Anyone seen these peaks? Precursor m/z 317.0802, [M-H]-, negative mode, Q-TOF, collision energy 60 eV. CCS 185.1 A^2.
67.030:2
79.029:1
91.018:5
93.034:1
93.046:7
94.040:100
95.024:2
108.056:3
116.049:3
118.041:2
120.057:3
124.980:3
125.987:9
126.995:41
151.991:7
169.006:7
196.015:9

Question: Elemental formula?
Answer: C15H15ClN4O2
Question: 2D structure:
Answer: O=C(c1ccc(Cl)cc1O)N1CCN(c2cnccn2)CC1
